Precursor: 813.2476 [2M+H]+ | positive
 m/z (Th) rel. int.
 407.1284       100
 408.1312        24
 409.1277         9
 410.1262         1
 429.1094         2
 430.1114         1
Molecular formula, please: C19H22N2O6S. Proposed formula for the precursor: C38H45N4O12S2+. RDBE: 10. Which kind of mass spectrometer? Bruker timsTOF Pro 2. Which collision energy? 20 eV. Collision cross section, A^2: 273.8.
